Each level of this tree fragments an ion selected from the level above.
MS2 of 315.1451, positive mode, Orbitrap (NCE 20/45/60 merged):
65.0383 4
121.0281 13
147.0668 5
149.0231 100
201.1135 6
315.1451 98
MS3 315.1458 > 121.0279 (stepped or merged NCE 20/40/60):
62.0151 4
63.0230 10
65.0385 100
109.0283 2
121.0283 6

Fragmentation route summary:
C16H19N4O3+ -(C9H14N4O)-> C7H5O2+
Question: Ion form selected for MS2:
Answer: [M+H]+
Question: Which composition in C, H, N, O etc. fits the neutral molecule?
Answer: C16H18N4O3
Question: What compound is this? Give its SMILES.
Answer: CC(C)c1nnc2n1CCN(C(=O)c1ccc3c(c1)OCO3)C2
Question: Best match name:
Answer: 7-(2H-1,3-BENZODIOXOLE-5-CARBONYL)-3-(PROPAN-2-YL)-5H,6H,7H,8H-[1,2,4]TRIAZOLO[4,3-A]PYRAZINE
